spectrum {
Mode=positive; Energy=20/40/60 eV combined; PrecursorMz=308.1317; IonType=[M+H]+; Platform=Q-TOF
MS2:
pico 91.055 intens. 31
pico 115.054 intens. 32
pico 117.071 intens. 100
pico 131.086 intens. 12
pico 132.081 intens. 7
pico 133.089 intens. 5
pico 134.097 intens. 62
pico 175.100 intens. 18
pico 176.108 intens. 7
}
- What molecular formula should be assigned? C16H21NO3S
- Structure, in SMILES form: O=C(CS(=O)(=O)C1CCCC1)NC1CC1c1ccccc1
